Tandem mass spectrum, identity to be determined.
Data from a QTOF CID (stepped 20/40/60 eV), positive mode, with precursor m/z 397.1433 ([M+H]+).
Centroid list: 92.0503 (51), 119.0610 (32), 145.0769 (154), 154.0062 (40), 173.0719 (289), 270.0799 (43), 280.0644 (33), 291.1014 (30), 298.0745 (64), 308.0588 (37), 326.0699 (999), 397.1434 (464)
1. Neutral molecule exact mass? 396.1353
2. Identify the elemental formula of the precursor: C21H22ClN4O2+
3. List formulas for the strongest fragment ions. 326.0699 C17H13ClN3O2+; 298.0745 C16H13ClN3O+; 145.0769 C9H9N2+
4. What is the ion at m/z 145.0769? C9H9N2+
5. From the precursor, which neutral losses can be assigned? C4H9N (pyrrolidine) to 326.0699
6. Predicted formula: C21H21ClN4O2
7. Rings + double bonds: 13
8. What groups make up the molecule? amide; aniline nitrogen; benzene ring; pyridine; pyrrolidine; pyrimidine; aryl chloride
9. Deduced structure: c1(C(=O)N2CCCC2)cc(Cl)ccc1NCc1cc(=O)n2cccc(C)c2n1
